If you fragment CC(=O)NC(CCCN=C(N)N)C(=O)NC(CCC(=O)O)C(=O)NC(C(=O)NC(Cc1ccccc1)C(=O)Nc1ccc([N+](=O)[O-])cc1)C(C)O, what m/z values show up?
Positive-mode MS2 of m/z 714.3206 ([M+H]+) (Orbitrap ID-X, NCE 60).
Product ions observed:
>30%: [70.065 [C4H8N+]	84.044 [C4H6NO+]	95.060 [C5H7N2+]	102.055 [C4H8NO2+]	112.087 [C5H10N3+]	115.087 [C5H11N2O+]	120.081 [C8H10N+]]
5-30%: [60.044 [C2H6NO+]	74.060 [C3H8NO+]	139.087 [C7H11N2O+]	140.070 [C7H10NO2+]	157.097 [C7H13N2O2+]]
